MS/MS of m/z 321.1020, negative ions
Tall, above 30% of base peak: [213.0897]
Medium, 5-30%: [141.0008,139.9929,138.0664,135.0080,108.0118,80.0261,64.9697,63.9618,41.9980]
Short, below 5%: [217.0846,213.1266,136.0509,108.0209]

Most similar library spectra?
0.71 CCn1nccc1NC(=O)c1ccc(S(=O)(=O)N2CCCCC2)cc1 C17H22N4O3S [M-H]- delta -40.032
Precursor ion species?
[M-H]-
Candidate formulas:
C11H16F2N4O5 (+1.2 ppm), C14H18N4O3S (-2.1 ppm), C14H24ClO4P (-2.5 ppm), C15H19N2O4P (+3.2 ppm); 27 CHNOPSFCl formulas within 5 ppm
Composition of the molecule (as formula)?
C14H18N4O3S
Interpreted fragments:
213.0897 C12H11N3O-, 141.0008 C6H5O2S-, 138.0664 C6H8N3O-, 108.0118 C2H6NO2S-, 63.9618 O2S-
Propose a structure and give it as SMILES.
Cc1cc(NC(=O)c2ccc(S(=O)(=O)N(C)C)cc2)n(C)n1
Instrument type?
Orbitrap ID-X
CE:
NCE 60
